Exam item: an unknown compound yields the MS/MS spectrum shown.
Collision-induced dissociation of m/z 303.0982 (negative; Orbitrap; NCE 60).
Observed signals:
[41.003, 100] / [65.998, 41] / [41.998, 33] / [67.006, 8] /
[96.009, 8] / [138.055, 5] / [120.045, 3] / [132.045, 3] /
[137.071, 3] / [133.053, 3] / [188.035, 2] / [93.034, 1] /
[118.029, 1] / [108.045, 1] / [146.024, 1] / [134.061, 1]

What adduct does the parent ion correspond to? [M-H]-
From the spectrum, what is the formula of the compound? C15H16N2O5
What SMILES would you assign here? CC(C)c1cc(C(=O)N2CCc3occc3C2C(=O)O)on1
